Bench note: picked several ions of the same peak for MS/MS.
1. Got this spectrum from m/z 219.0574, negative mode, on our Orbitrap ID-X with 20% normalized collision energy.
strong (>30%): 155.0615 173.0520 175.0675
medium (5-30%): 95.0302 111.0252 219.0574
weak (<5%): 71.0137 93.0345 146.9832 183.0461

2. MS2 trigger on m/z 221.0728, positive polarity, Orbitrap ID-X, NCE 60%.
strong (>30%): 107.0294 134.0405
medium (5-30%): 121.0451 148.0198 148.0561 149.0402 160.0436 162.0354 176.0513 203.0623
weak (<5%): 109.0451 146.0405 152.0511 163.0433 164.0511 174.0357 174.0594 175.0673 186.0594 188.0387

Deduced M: 220.0647 from 219.0574 as [M-H]-; 220.0655 from 221.0728 as [M+H]+.
1. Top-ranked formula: C11H9FN2O2
2. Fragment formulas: from the [M+H]+ precursor, 203.0623 C11H8FN2O+; 188.0387 C10H5FN2O+; 160.0436 C9H5FN2+; 146.0405 C9H5FN+; 107.0294 C7H4F+
3. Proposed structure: Cn1cncc1-c1cc(F)ccc1C(=O)O
